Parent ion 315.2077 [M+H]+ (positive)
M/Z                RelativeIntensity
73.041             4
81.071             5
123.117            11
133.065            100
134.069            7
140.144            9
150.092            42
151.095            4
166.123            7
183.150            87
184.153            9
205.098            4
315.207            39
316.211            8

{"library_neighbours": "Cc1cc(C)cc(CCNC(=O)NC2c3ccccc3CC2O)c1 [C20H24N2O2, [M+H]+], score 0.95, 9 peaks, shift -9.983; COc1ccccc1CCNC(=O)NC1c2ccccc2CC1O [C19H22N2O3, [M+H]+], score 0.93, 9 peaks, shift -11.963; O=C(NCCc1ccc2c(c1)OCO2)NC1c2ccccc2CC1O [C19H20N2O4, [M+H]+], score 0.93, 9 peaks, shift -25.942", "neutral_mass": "314.1994", "candidate_formulas": "C14H29F3N2S (+0.2 ppm), C10H28FN6O2P (+2.8 ppm), C19H26N2O2 (+3.2 ppm), C13H28F2N2O4 (-4.1 ppm), C24H26 (-9.6 ppm); 19 CHNOPSFCl formulas within 10 ppm", "formula": "C19H26N2O2", "fragments": "183.150 C10H19N2O+, 150.092 C9H12NO+, 133.065 C9H9O+", "rdbe": "8", "smiles": "O=C(NCCC1=CCCCCC1)NC1c2ccccc2CC1O", "instrument": "Bruker timsTOF Pro 2", "collision_energy": "20 eV", "ccs": "178.8"}
